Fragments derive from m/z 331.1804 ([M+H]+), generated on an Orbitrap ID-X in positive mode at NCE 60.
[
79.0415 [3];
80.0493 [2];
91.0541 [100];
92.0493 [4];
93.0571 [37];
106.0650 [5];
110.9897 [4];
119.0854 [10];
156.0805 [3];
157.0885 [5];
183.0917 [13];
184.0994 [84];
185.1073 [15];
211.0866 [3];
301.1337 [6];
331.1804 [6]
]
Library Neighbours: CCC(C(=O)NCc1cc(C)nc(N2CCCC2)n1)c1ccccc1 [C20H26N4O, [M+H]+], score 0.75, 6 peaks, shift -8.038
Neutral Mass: 330.1732
Formula: C22H22N2O
Smiles: CCC(C(=O)Nc1ccc(Cc2ccncc2)cc1)c1ccccc1
